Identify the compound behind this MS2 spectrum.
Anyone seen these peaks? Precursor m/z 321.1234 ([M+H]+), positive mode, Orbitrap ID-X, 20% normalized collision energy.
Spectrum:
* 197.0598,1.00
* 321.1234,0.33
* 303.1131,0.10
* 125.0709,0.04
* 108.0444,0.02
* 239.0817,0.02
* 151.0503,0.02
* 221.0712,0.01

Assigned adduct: [M+H]+. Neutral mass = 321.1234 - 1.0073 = 320.1161 Da.
Even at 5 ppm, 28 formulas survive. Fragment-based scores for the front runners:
C19H16N2O3 +0.1 ppm, 100%
C10H18FN6O3P -0.2 ppm, 100%
C11H18ClFN6O2 -0.8 ppm, 100%
C9H14F2N8O3 +1.3 ppm, 99%
Rather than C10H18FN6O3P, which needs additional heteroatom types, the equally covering C19H16N2O3 is selected (+0.1 ppm, RDBE 13).
Fragment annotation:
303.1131 C19H15N2O2+, loss of water (H2O)
197.0598 C13H9O2+, loss of C6H8N2O
125.0709 C6H9N2O+, loss of C13H8O2
Substructures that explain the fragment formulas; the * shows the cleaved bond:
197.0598 *C(=O)c1ccccc1Oc1ccccc1
125.0709 *NN=Cc1ccc(C)o1
Solution: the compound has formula C19H16N2O3 and SMILES Cc1ccc(C=NNC(=O)c2ccccc2Oc2ccccc2)o1.
Isomers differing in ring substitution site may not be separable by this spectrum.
